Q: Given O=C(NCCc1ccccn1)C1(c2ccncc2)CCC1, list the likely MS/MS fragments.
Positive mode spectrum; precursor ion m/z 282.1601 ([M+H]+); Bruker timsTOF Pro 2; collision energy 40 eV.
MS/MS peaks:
above 30% of base peak: 106.066,130.066
5-30%: 132.081,117.058,149.072,78.034
below 5%: 104.050,115.055
CCS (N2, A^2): 169.0
